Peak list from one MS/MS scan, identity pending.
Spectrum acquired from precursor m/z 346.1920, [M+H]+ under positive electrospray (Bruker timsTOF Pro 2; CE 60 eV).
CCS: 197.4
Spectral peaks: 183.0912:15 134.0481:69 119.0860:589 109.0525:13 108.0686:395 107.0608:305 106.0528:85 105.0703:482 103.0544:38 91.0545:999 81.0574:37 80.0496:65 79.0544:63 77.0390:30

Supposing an [M+H]+ ion, M works out to 346.1920 - 1.0073 = 345.1847 Da.
36 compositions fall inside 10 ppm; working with C22H23N3O (+1.8 ppm; RDBE 13).
Here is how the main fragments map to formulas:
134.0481 C7H6N2O+, loss of C15H18N
119.0860 C9H11+, loss of C13H13N3O
108.0686 C6H8N2+, loss of C16H16NO
107.0608 C6H7N2+, loss of C16H17NO
106.0528 C6H6N2+, loss of C16H18NO
105.0703 C8H9+, loss of C14H15N3O
91.0545 C7H7+, loss of C15H17N3O
80.0496 C5H6N+, loss of C17H18N2O
79.0544 C6H7+, loss of C16H17N3O
Compound: c1ccnc(CNc2ccc(NC(=O)C(C)(C)c3ccccc3)cc2)c1; Formula: C22H23N3O
